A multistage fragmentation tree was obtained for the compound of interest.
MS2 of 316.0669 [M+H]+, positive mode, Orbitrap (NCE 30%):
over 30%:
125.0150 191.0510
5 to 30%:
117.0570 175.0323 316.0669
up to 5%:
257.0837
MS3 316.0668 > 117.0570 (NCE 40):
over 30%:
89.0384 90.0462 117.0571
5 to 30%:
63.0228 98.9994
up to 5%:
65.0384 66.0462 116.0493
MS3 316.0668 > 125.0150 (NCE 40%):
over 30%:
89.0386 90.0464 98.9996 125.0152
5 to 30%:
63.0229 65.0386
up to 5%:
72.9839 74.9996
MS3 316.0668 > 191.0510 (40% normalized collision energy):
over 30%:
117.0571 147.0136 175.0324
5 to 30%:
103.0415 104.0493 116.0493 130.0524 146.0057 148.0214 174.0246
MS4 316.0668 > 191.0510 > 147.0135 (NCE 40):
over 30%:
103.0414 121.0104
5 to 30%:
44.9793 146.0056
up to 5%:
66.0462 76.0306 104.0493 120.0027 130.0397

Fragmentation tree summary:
C16H15ClN3S+ -(C9H9N3S)-> C7H6Cl+
C16H15ClN3S+ -(C7H6Cl)-> C9H9N3S+ -(CH4N2)-> C8H5NS+
Anyone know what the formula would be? C16H14ClN3S. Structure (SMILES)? Nn1cc(-c2ccccc2)nc1SCc1ccccc1Cl.
